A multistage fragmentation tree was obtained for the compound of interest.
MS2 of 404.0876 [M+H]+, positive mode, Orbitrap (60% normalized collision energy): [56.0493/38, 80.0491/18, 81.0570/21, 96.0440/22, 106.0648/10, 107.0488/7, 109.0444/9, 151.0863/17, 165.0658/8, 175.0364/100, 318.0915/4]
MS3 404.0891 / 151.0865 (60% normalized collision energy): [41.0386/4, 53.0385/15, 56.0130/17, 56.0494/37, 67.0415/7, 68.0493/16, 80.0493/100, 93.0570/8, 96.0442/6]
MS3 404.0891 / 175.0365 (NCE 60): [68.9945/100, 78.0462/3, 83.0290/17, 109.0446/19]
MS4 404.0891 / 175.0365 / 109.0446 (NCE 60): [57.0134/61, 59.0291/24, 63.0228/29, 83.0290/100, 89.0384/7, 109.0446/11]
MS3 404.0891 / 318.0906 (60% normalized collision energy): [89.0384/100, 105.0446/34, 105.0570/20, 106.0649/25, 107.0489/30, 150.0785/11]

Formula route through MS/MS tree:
C16H17F3N3O4S+, minus C8H6F3NO3S gives C8H11N2O+
C16H17F3N3O4S+, minus C8H11N3O3S gives C8H6F3O+
C16H17F3N3O4S+, minus CHF3O gives C15H16N3O3S+
FORMULA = C16H16F3N3O4S
SMILES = O=C1NCCCn2cc(S(=O)(=O)NCc3ccc(OC(F)(F)F)cc3)cc21
NAME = 1-OXO-N-{[4-(TRIFLUOROMETHOXY)PHENYL]METHYL}-1H,2H,3H,4H,5H-PYRROLO[1,2-A][1,4]DIAZEPINE-8-SULFONAMIDE
